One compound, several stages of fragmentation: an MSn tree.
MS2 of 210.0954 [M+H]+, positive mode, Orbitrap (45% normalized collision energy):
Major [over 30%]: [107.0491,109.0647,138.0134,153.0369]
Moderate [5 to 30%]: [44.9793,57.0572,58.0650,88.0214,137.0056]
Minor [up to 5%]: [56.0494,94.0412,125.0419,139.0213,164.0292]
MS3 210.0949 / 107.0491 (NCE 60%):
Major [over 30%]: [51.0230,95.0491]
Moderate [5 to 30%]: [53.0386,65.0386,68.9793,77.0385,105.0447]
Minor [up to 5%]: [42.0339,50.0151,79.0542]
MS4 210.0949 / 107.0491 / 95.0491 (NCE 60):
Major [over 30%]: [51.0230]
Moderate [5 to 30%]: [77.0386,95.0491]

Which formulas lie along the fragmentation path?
C11H16NOS+, minus C4H9NS gives C7H7O+, minus C gives C6H7O+
FORMULA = C11H15NOS
SMILES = COc1ccc2c(c1)CN(C)CCS2
